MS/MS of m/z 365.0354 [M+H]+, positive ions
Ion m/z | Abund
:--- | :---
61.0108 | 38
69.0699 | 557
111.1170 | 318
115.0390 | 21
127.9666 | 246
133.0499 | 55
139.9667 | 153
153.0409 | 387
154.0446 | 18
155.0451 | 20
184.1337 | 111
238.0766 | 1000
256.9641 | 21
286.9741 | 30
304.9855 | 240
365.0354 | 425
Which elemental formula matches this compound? C12H20Cl4N2O2
Formula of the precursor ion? C12H21Cl4N2O2+
Based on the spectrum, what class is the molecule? Carboxylic acid derivatives
Canonical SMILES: O=C(NCCCCCCCCNC(=O)C(Cl)Cl)C(Cl)Cl
MS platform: Orbitrap ID-X
Energy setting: NCE 20
